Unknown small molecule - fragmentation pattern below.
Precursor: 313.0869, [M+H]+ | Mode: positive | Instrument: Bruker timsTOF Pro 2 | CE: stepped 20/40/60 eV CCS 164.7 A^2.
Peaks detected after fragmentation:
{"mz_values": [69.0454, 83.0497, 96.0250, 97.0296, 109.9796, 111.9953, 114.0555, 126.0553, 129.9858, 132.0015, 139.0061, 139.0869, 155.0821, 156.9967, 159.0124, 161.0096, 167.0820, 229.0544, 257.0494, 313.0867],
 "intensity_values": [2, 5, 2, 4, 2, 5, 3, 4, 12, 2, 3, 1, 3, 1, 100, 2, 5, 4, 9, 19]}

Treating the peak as [M+H]+ leaves a neutral of 313.0869 - 1.0073 = 312.0796 Da.
Formula: C13H14ClFN4O2, +2.2 ppm, RDBE 8 (one of 65 candidates at 10 ppm).
So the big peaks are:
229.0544 C10H11ClFN2O+, loss of C3H4N2O
167.0820 C8H11N2O2+, loss of C5H4ClFN2
159.0124 C6H5ClFN2+, loss of C7H10N2O2
155.0821 C7H11N2O2+, loss of C6H4ClFN2
139.0061 C6H4ClN2+, loss of C7H11FN2O2
129.9858 C5H2ClFN+, loss of C8H13N3O2
126.0553 C6H8NO2+, loss of C7H7ClFN3
111.9953 C5H3ClN+, loss of C8H12FN3O2
83.0497 C5H7O+, loss of C8H8ClFN4O
Substructure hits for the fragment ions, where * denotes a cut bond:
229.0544 *C1OCCC1CNc1ncc(Cl)cc1F
167.0820 *CC1CCOC1c1nc(C)no1
159.0124 *CNc1ncc(Cl)cc1F
155.0821 *C1CCOC1c1nc(C)no1
It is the C13H14ClFN4O2 compound drawn as Cc1noc(C2OCCC2CNc2ncc(Cl)cc2F)n1.
